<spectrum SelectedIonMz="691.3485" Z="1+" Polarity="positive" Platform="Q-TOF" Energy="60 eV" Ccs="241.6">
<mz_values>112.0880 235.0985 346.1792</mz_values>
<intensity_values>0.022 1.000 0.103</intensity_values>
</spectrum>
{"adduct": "[2M+H]+", "neutral_mass": "345.1702", "formula": "C19H19N7", "fragments": "346.1792 C19H20N7+; 235.0985 C14H11N4+", "smiles": "CCn1cnnc1CCNc1cc(C)c(C#N)c2nc3ccccc3n12"}
